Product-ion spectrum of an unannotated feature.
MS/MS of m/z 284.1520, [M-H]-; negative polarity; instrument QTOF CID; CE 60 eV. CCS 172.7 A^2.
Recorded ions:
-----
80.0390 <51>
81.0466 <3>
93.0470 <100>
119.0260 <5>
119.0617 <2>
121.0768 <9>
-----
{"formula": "C15H19N5O", "smiles": "CN(CC1CCc2nccn2C1)C(=O)Nc1ccncc1"}
